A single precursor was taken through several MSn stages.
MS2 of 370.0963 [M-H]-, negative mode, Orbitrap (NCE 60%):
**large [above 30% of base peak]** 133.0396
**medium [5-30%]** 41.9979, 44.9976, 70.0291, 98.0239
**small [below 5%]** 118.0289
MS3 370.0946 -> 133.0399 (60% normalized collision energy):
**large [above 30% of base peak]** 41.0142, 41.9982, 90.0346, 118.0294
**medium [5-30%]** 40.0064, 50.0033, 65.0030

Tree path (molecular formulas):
C19H17ClN3O3- -(C12H12ClNO2)-> C7H5N2O-
Molecular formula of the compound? C19H18ClN3O3
Class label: Benzisoxazoles
Deduced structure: O=C(CCC(=O)Nc1noc2ccccc12)NCCc1ccc(Cl)cc1
Identify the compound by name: N-(1,2-BENZOXAZOL-3-YL)-N'-[2-(4-CHLOROPHENYL)ETHYL]BUTANEDIAMIDE
